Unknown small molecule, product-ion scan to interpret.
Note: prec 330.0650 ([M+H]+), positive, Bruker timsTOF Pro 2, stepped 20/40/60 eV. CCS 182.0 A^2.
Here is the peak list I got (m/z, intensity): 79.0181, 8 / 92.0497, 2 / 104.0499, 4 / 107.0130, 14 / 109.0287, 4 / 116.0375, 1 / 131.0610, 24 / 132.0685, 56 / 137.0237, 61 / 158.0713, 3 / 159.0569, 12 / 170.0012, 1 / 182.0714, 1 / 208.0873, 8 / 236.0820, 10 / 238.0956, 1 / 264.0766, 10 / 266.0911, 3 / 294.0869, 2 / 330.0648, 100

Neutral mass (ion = [M+H]+): 330.0650 - 1.0073 = 329.0577 Da.
Elemental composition C16H12ClN3O3 (+3.1 ppm, RDBE 12), picked from 82 formulas within 10 ppm.
Formulas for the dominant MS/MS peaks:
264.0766 C15H10N3O2+, loss of CH3ClO
236.0820 C14H10N3O+, loss of C2H3ClO2
132.0685 C8H8N2+, loss of C8H5ClNO3
131.0610 C8H7N2+, loss of C8H6ClNO3
107.0130 C6H3O2+, loss of C10H10ClN3O
For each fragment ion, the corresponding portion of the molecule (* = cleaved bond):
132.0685 *c1ccc2c(c1)ncn2C
131.0610 *c1ccc2c(c1)ncn2C
Taken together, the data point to Cn1cnc2cc(C(=O)Nc3cc4c(cc3Cl)OCO4)ccc21 (C16H12ClN3O3).
